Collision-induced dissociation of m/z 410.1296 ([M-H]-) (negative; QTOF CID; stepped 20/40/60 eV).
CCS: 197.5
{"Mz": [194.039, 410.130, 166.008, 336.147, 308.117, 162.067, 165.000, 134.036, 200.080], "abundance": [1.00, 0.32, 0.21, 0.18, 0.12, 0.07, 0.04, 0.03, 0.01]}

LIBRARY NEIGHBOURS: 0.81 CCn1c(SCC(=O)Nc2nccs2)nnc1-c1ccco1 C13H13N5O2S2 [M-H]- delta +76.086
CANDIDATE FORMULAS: C20H21N5O3S (+0.9 ppm), C11H22ClN9O6 (-3.1 ppm), C19H24Cl2FN5 (-5.8 ppm), C12H19F6N5O4 (+6.7 ppm), C21H19F2N5S (+9.6 ppm); 161 CHNOPSFCl formulas within 10 ppm
FORMULA: C20H21N5O3S
PRECURSOR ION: C20H20N5O3S-
FRAGMENTS: 194.039 C8H8N3OS-, 166.008 C6H4N3OS-, 162.067 C8H8N3O-, 134.036 C6H4N3O-
GROUPS: amide; lactam; thioether; benzene ring; furan
SMILES: CCn1c(SCC(=O)Nc2cccc(N3CCCC3=O)c2)nnc1-c1ccco1
